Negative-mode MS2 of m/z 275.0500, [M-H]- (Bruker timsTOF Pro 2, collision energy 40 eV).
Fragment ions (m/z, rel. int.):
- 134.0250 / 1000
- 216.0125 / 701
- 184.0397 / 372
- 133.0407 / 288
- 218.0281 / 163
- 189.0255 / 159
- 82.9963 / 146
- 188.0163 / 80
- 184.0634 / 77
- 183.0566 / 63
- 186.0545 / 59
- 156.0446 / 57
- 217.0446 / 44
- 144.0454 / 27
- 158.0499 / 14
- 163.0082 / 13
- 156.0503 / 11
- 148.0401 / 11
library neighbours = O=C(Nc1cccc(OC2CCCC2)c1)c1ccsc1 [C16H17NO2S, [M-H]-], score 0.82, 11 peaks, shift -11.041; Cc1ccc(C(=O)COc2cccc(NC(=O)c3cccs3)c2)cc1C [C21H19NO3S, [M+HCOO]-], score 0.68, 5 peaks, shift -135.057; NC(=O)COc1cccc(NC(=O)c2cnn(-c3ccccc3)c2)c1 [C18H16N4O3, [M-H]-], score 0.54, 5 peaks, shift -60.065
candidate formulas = C13H12N2O3S (+1.5 ppm), C9H16F3O2PS (+4.4 ppm), C10H10F6O2 (-4.4 ppm); 48 CHNOPSFCl formulas within 10 ppm
formula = C13H12N2O3S
fragments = 218.0281 C11H8NO2S-; 216.0125 C11H6NO2S-; 189.0255 C10H7NOS-; 134.0250 C7H4NO2-; 82.9963 C4H3S-
groups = amide; benzene ring; thiophene
smiles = NC(=O)COc1cccc(NC(=O)c2ccsc2)c1
